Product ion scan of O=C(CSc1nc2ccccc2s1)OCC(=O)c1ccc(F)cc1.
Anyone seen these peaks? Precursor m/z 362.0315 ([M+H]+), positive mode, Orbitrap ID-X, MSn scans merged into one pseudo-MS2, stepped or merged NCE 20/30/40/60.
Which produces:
{44.9793, 29} CHS+; {51.0229, 3};
{65.0385, 9}; {77.0384, 6} C6H5+;
{95.0490, 3}; {109.0105, 19};
{116.0493, 4}; {136.0214, 60} C7H6NS+;
{167.9935, 6} C7H6NS2+; {179.9936, 100} C8H6NS2+;
{207.9885, 81} C9H6NOS2+; {362.0312, 17} C17H13FNO3S2+
